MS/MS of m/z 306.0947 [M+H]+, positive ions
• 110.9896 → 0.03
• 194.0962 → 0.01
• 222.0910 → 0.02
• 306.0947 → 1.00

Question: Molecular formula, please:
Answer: C19H15NOS
Question: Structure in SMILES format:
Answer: c1csc(C(=O)N2c3ccccc3CCc3ccccc32)c1
Question: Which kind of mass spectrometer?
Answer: Orbitrap ID-X
Question: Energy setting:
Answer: NCE 15
